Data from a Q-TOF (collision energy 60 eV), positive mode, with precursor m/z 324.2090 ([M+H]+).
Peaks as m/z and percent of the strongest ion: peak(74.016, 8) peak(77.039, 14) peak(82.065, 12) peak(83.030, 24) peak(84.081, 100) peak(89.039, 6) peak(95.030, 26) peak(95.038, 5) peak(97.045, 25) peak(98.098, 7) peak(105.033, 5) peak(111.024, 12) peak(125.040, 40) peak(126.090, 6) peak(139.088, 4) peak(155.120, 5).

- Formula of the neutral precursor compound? C17H26FN3O2
- Assigned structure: CC(COc1ccc(F)cc1)NC(=O)N1CCC(CN(C)C)C1
- Compound: 3-[(dimethylamino)methyl]-N-[1-(4-fluorophenoxy)propan-2-yl]pyrrolidine-1-carboxamide
